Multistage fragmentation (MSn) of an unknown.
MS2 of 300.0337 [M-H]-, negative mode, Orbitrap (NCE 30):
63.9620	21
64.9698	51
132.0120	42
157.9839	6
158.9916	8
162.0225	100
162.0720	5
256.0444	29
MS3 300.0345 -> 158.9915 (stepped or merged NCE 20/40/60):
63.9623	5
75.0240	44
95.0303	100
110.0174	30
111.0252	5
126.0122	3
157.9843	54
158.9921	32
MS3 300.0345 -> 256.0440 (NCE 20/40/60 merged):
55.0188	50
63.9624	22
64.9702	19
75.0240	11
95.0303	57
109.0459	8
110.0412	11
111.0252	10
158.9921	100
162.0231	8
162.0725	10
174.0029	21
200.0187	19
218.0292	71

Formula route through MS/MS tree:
C12H11FNO5S- -(CO2)-> C11H11FNO3S-
Formula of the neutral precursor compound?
C12H12FNO5S
Give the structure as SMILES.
O=C(O)c1cc(F)cc(S(=O)(=O)N2CCOC3CC32)c1
